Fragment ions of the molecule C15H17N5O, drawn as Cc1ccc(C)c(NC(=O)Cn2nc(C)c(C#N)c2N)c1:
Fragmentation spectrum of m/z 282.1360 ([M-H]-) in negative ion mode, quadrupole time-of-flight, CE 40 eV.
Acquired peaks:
strong (>30%): 120.0198 120.0437 161.0467
medium (5-30%): 120.0811 133.0513 135.0670
weak (<5%): 65.0132 106.0404 131.0348
Ion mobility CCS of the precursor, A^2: 182.6
